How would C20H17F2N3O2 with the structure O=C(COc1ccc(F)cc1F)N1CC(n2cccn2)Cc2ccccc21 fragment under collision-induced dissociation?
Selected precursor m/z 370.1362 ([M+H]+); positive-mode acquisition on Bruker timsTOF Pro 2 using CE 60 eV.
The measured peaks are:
130.066 100 = C9H8N+, 144.081 36 = C10H10N+, 172.076 34, 113.020 25 = C6H3F2+, 115.036 22 = C6H5F2+, 95.029 20 = C6H4F+, 132.081 17 = C9H10N+, 117.058 14 = C8H7N+
Ion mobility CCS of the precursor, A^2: 177.8
